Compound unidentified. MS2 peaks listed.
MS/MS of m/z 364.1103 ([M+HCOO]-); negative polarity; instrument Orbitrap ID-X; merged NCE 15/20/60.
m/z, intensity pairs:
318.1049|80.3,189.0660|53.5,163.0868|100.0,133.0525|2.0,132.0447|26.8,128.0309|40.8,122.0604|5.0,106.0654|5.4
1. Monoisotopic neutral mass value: 319.1132
2. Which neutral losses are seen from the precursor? CH2O2 (formic acid from the adduct) to 318.1049
3. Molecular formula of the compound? C16H15F2N3O2
4. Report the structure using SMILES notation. N(C)C(=O)Cc1ccc(NC(=O)Nc2c(F)cccc2F)cc1
